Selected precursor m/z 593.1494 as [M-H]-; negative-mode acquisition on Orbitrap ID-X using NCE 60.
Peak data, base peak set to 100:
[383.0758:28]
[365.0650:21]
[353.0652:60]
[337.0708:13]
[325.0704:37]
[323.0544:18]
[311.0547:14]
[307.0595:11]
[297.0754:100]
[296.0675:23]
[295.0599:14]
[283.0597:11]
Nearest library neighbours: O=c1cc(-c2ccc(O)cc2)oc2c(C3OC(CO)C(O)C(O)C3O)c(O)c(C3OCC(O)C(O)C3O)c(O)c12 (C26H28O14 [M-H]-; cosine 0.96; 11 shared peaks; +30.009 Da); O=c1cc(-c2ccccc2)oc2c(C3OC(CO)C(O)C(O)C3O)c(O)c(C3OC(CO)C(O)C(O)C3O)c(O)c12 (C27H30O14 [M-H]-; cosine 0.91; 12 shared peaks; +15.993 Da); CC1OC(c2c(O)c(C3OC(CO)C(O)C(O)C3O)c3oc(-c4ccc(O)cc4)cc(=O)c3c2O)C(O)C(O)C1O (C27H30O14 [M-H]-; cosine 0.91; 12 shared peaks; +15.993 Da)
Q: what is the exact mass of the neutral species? 594.1585
Formula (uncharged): C27H30O15
Can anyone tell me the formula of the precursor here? C27H29O15-
For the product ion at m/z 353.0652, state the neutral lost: C8H16O8
To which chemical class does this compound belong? Flavonoid glycosides
Anyone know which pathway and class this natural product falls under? Shikimates and Phenylpropanoids; Flavonoids
What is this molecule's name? Vicenin 2
Putative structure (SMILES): O=c1cc(-c2ccc(O)cc2)oc2c(C3OC(CO)C(O)C(O)C3O)c(O)c(C3OC(CO)C(O)C(O)C3O)c(O)c12
Found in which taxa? Passiflora incarnata, Citrus reticulata, among others
